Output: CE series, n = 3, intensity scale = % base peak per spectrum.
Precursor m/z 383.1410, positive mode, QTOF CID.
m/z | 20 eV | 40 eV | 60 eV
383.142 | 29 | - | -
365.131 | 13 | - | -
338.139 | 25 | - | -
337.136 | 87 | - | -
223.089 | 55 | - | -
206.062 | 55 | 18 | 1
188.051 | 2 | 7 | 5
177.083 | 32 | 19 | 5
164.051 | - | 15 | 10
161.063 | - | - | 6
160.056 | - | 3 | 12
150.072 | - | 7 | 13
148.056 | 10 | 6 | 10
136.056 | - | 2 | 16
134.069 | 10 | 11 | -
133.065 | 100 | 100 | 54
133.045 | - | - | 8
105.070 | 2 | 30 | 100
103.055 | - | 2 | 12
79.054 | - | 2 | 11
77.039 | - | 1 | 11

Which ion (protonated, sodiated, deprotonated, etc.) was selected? [M+H]+
What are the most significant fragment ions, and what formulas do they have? 365.131 C21H18FN2O3+; 337.136 C20H18FN2O2+; 223.089 C11H12FN2O2+; 206.062 C11H9FNO2+; 177.083 C10H10FN2+; 160.056 C10H7FN+; 150.072 C9H9FN+; 148.056 C9H7FN+
What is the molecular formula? C21H19FN2O4
Inferred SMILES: O=C(O)C(Cc1c[nH]c2cc(F)ccc12)NC(=O)C1CCOc2ccccc21
